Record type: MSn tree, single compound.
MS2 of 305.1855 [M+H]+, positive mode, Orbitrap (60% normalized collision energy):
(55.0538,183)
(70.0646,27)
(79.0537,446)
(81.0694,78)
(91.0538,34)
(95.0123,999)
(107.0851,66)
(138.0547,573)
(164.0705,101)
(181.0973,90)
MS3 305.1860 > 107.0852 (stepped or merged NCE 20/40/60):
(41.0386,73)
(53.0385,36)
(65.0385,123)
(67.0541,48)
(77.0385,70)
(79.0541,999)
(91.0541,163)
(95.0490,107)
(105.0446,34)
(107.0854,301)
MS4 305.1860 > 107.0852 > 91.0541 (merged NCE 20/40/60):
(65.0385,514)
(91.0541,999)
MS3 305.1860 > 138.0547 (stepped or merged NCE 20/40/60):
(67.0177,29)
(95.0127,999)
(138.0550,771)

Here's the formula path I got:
C17H25N2O3+ -(C9H14N2O3)-> C8H11+ -(CH4)-> C7H7+
C17H25N2O3+ -(C10H17NO)-> C7H8NO2+
Assigned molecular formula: C17H24N2O3. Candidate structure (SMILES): c1coc(C(=O)N2CCN(C(=O)CCC3CCCC3)CC2)c1.
